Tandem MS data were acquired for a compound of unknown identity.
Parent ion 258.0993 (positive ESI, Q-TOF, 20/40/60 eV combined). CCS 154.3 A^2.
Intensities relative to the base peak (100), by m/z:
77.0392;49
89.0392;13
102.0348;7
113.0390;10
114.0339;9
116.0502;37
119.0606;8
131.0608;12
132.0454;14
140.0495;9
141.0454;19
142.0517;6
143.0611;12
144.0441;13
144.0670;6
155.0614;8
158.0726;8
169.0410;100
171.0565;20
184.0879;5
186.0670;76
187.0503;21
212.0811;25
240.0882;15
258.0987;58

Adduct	[M+H]+
Formula	C12H11N5O2
Smiles	O=c1c2cnn(-c3ccccc3)c2nnn1CCO
